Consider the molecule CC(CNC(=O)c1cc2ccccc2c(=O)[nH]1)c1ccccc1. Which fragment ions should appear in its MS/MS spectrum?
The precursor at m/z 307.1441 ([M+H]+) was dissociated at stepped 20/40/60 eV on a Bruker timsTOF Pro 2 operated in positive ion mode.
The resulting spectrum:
Small (up to 5%): 171.056 | Medium (5 to 30%): 117.034; 119.086; 189.066 | Large (over 30%): 89.039; 91.055; 144.045; 172.040; 307.144
Collision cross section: 173.1
